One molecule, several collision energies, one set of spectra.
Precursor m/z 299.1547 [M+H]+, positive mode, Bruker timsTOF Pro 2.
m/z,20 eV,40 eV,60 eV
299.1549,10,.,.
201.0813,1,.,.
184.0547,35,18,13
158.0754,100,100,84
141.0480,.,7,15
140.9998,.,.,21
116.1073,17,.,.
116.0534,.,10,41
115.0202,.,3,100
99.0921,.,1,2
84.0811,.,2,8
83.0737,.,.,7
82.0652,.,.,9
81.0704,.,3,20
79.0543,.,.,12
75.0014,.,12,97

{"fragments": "184.0547 C7H10N3OS+; 158.0754 C6H12N3S+; 141.0480 C6H9N2S+; 116.1073 C6H14NO+; 81.0704 C6H9+; 79.0543 C6H7+", "formula": "C13H22N4O2S", "smiles": "CCCCc1nnc(NC(=O)NC2(CO)CCCC2)s1"}
